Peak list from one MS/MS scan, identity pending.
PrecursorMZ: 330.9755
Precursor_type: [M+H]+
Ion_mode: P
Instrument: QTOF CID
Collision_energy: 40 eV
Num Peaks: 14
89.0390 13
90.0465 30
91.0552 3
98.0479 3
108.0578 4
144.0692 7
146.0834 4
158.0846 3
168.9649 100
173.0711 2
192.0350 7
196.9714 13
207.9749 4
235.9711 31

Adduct [M+H]+ -> M = 330.9755 - 1.0073 = 329.9682 Da
Elemental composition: C11H11BrN2O3S, +2.6 ppm, RDBE 7.
Product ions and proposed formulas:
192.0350 C9H8N2OS+, loss of C2H4BrO2
168.9649 C7H6Br+, loss of C4H6N2O3S
98.0479 C4H6N2O+, loss of C7H6BrO2S
91.0552 C7H7+, loss of C4H5BrN2O3S
90.0465 C7H6+, loss of C4H6BrN2O3S
89.0390 C7H5+, loss of C4H7BrN2O3S
Product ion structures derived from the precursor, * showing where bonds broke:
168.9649 *c1cc(C)ccc1Br
98.0479 *Nc1cc(C)on1
91.0552 *c1ccc(C)cc1*
90.0465 *c1ccc(C)cc1*
Structure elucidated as Cc1ccc(Br)c(S(=O)(=O)Nc2cc(C)on2)c1; its formula is C11H11BrN2O3S.
